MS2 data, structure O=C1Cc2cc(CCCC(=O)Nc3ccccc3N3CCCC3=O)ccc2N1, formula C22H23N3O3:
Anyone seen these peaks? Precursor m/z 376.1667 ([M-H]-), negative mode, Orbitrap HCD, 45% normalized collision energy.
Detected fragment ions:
mz,intensity,formula
157.0775,100,C10H9N2-
175.0882,23,C10H11N2O-
158.0615,22,C10H8NO-
200.0724,18,C12H10NO2-
146.0614,9,C9H8NO-
218.0830,8,
155.0618,7,C10H7N2-
133.0410,7,C7H5N2O-
